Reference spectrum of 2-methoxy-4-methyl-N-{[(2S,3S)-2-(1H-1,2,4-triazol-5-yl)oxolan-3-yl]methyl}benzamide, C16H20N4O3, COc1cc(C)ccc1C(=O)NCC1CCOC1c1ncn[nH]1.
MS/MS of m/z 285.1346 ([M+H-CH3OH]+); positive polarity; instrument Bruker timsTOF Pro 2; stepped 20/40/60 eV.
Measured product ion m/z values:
peakList = {68.0492: (23, "C4H6N+"), 86.0601: (127, "C4H8NO+"), 89.0390: (248, "C7H5+"), 116.0504: (999, "C8H6N+"), 183.0858: 25, 183.0928: 170, 201.1032: 519, 285.1367: (123, "C15H17N4O2+")}
